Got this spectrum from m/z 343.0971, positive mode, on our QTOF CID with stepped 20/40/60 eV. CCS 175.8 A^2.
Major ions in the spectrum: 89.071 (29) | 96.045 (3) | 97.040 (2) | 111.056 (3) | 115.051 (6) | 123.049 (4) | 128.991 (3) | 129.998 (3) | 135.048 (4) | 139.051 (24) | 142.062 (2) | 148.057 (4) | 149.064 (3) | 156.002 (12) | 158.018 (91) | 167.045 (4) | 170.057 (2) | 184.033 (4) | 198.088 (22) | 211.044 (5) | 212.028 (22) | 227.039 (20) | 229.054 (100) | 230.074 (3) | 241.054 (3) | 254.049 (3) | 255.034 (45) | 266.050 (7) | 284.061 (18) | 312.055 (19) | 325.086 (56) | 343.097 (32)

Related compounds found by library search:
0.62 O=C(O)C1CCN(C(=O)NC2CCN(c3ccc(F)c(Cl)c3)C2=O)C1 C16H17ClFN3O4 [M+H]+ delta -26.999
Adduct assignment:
[M+H]+
Neutral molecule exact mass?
342.0895
Q: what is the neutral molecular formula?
C14H16ClFN4O3
Structure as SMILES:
CNC(=O)CNC(=O)NC1CCN(c2ccc(F)c(Cl)c2)C1=O
